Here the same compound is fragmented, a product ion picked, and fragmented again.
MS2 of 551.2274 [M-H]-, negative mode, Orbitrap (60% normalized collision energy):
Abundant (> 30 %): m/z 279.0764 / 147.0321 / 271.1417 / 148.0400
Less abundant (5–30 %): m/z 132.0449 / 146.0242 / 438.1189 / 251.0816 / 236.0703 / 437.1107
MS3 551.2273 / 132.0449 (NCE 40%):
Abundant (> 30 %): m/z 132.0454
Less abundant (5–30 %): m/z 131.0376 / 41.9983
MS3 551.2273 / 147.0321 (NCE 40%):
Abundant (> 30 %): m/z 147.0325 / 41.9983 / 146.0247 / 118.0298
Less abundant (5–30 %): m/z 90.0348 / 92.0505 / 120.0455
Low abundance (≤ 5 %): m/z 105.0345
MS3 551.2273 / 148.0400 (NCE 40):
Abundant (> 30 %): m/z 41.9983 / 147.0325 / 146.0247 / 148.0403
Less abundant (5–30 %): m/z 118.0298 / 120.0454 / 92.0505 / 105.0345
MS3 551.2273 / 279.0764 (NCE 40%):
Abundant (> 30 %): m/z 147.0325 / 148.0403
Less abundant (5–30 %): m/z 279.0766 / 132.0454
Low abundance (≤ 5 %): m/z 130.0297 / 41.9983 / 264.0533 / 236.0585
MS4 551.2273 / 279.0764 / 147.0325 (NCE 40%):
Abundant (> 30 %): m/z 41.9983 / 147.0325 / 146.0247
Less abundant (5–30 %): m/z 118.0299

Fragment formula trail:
C30H30F3N4O3-, minus C22H24F3N3O2 gives C8H6NO-
C30H30F3N4O3-, minus C22H24F3N3O gives C8H6NO2-
C30H30F3N4O3-, minus C14H19F3N2 gives C16H11N2O3-, minus C8H6NO gives C8H5NO2-
FORMULA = C30H31F3N4O3
CLASS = Anilides
SMILES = C(c1ccc(C(=O)Nc2ccc(C)c(Oc3ccc4c(c3)CC(=O)N4)c2)cc1C(F)(F)F)N1CCN(CC)CC1
NAME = DDR1-IN-1
